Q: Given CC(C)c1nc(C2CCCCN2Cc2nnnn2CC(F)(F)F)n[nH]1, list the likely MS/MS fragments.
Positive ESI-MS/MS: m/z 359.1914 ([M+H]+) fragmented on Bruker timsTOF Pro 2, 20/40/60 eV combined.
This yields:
peak_mz | relative abundance | assignment
:--- | :--- | :---
96.081 | 3 | C6H10N+
112.087 | 2 | C5H10N3+
126.103 | 2 | C6H12N3+
164.119 | 16 | C9H14N3+
176.118 | 4 | C10H14N3+
178.134 | 13 | C10H16N3+
190.134 | 2 | C11H16N3+
207.161 | 100 | C11H19N4+
